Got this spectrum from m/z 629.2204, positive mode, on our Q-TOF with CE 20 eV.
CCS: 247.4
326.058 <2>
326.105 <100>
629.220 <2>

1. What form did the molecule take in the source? [2M+Na]+
2. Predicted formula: C14H17N5OS
